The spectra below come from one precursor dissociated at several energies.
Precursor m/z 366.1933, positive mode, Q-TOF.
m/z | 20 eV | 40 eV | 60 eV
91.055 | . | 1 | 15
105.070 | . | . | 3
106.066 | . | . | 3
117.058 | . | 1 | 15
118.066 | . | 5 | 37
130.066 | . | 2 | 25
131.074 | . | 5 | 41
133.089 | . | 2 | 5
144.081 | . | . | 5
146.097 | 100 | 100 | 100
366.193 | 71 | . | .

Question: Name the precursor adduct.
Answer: [M+H]+
Question: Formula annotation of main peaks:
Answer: 146.097 C10H12N+, 131.074 C9H9N+, 130.066 C9H8N+, 118.066 C8H8N+, 117.058 C8H7N+, 91.055 C7H7+
Question: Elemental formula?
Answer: C20H23N5O2
Question: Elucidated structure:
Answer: Cc1nc(C#N)c(N2CCN(C(=O)CN3CCCc4ccccc43)CC2)o1
